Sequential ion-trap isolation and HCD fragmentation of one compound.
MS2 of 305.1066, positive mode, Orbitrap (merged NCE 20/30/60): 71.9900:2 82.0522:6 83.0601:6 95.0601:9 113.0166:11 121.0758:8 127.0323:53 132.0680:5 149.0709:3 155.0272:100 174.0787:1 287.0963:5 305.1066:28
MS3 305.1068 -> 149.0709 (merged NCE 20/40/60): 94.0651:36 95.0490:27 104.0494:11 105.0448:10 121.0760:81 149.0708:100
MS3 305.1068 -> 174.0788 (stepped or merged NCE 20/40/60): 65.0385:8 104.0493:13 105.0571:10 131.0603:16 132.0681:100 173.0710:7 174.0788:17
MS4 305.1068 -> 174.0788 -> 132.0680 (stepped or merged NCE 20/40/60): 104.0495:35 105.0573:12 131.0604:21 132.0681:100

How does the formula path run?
C14H17N4O2S+ -(C6H8N2OS)-> C8H9N2O+
C14H17N4O2S+ -(C4H7N2OS)-> C10H10N2O+ -(C2H2O)-> C8H8N2+
1. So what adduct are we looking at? [M+H]+
2. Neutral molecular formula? C14H16N4O2S
3. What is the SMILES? CC(=O)Nc1ccc(NC(=O)CSc2nccn2C)cc1
4. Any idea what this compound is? N-[4-(acetylamino)phenyl]-2-[(1-methyl-1H-imidazol-2-yl)sulfanyl]acetamide
